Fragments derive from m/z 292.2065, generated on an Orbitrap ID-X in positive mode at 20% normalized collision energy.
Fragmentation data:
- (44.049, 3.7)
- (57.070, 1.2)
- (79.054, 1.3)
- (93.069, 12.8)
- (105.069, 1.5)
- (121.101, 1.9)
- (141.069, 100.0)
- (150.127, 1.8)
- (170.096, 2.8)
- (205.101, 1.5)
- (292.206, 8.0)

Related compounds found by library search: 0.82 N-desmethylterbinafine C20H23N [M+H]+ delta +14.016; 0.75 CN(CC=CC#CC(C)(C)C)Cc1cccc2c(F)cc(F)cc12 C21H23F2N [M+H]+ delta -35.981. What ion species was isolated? [M+H]+. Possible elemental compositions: C21H25N (+1.8 ppm), C18H26FNO (-2.1 ppm), C11H23F2N7 (+3.2 ppm), C13H29N3O2S (+4.0 ppm). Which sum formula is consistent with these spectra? C21H25N. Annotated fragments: 141.069 C11H9+; 93.069 C7H9+; 44.049 C2H6N+. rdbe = 10. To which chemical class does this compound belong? Benzenoids / Naphthalenes. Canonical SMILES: CN(CC=CC#CC(C)(C)C)Cc1cccc2ccccc12. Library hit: terbinafine.
